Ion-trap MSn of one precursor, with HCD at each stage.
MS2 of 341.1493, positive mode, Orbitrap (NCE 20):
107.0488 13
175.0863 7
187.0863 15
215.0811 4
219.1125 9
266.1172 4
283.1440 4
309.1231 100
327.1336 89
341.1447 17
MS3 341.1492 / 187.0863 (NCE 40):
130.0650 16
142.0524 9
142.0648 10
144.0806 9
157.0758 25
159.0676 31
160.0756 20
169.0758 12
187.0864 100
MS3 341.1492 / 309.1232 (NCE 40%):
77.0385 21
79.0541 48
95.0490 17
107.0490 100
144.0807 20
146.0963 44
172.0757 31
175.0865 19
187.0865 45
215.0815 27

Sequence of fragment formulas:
C19H21N2O4+, minus C8H10O3 gives C11H11N2O+
C19H21N2O4+, minus CH4O gives C18H17N2O3+
Adduct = [M+H]+
Formula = C19H20N2O4
Smiles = COC(=O)N1CCc2ccc(NC(=O)COc3ccccc3)cc2C1
